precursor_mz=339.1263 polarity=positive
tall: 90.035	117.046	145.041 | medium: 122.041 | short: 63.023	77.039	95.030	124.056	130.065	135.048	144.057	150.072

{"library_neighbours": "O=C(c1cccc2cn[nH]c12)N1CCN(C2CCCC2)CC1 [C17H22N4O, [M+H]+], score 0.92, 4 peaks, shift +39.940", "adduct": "[M+H]+", "neutral_mass": "338.1179", "formula": "C18H15FN4O2", "fragments": "124.056 C7H7FN+, 122.041 C7H5FN+", "smiles": "O=C(NC1CCN(c2ccccc2F)C1=O)c1cccc2cn[nH]c12", "name": "N-[1-(2-fluorophenyl)-2-oxopyrrolidin-3-yl]-1H-indazole-7-carboxamide", "instrument": "Bruker timsTOF Pro 2", "collision_energy": "60 eV", "ccs": "177.2"}
